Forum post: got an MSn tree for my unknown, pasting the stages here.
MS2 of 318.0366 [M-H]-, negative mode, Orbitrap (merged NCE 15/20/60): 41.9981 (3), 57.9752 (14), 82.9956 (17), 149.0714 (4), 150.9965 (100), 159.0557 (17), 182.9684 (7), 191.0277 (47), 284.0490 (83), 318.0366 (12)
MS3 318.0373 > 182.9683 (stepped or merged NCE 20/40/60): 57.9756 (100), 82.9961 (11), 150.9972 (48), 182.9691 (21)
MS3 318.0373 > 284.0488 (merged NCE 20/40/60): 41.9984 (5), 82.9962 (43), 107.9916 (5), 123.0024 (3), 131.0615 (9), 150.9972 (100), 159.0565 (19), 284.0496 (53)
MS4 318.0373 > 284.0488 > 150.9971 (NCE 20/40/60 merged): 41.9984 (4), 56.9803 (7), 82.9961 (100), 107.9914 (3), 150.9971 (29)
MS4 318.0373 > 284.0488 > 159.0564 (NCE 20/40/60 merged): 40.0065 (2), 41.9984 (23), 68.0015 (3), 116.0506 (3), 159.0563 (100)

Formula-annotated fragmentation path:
C14H12N3O2S2- -(C8H9NO)-> C6H3N2OS2-
C14H12N3O2S2- -(H2S)-> C14H10N3O2S-
FORMULA	C14H13N3O2S2
NAME	N-{[2-(3-methylbenzoyl)hydrazino]carbothioyl}thiophene-2-carboxamide
SMILES	c1cc(C)cc(C(=O)NNC(=S)NC(=O)c2cccs2)c1
